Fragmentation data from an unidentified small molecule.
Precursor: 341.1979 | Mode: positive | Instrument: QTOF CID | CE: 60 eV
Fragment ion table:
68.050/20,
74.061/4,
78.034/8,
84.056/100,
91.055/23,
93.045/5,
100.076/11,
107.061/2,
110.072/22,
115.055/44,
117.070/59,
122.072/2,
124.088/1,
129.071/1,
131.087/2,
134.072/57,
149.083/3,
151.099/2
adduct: [M+H]+
precursor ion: C19H25N4O2+
fragments: 134.072 C7H8N3+, 117.070 C9H9+, 115.055 C9H7+, 110.072 C5H8N3+, 100.076 C5H10NO+, 91.055 C7H7+, 84.056 C3H6N3+, 68.050 C4H6N+
formula: C19H24N4O2
smiles: COC1CC(c2nc(C)n[nH]2)N(C(=O)CCC=Cc2ccccc2)C1
